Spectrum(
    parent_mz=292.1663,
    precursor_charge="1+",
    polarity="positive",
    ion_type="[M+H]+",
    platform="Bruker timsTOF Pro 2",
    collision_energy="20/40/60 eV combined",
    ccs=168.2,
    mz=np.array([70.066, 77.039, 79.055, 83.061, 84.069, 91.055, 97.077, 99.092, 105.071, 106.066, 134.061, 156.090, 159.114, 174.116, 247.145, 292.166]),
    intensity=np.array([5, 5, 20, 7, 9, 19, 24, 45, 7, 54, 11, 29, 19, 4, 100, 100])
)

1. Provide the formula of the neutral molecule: C15H21N3O3
2. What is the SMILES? COC(=O)CN1CCN(C(C(N)=O)c2ccccc2)CC1
